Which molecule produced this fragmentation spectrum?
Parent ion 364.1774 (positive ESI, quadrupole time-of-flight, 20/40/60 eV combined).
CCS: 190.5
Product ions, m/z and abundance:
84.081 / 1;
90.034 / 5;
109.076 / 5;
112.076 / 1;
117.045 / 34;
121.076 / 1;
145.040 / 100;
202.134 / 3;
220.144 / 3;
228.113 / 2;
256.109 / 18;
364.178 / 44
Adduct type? [M+H]+. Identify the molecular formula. C20H21N5O2. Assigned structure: Cc1ccc(NC(=O)C2CCCN(C(=O)c3ccc4[nH]cnc4c3)C2)nc1. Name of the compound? 1-(1H-1,3-benzodiazole-5-carbonyl)-N-(5-methylpyridin-2-yl)piperidine-3-carboxamide.
